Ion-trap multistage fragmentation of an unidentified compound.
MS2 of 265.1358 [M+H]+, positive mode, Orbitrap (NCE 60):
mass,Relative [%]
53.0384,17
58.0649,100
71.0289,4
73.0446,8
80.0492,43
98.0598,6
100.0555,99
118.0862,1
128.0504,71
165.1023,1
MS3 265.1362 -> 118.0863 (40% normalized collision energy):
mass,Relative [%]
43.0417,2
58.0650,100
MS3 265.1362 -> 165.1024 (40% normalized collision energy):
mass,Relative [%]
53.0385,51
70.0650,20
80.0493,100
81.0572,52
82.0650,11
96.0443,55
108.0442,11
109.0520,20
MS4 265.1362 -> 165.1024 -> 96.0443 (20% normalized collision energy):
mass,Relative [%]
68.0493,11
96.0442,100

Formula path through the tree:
C11H19F2N2O3+ -(C6H7F2NO)-> C5H12NO2+
C11H19F2N2O3+ -(C2H6F2O2)-> C9H13N2O+ -(C4H7N)-> C5H6NO+
Q: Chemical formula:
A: C11H18F2N2O3
Q: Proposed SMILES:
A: CCC(NC(=O)C1CCNCC1(F)F)C(=O)OC
Q: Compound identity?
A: methyl 2-[(3,3-difluoropiperidin-4-yl)formamido]butanoate
